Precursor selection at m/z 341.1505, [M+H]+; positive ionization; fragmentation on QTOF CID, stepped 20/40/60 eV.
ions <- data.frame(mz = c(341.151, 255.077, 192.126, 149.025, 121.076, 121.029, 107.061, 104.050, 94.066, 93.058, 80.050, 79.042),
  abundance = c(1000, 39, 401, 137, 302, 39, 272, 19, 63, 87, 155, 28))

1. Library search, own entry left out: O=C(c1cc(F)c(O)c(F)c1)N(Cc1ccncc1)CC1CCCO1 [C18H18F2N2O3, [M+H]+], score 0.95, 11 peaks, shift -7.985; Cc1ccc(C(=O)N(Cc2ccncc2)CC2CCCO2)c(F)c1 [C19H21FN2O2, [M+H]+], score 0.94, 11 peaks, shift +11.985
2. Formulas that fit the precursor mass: C19H26ClFS (+1.3 ppm), C15H27F2O2PS (-1.5 ppm), C19H20N2O4 (+2.7 ppm), C9H19ClF2N10 (-5.4 ppm), C12H17FN8O3 (+7.2 ppm); 63 CHNOPSFCl formulas within 10 ppm
3. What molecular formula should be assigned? C19H20N2O4
4. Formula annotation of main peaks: 192.126 C11H16N2O+, 149.025 C8H5O3+, 121.076 C7H9N2+, 107.061 C6H7N2+, 80.050 C5H6N+
5. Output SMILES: c1(C(=O)N(Cc2ccncc2)CC2CCCO2)ccc(C(=O)O)cc1
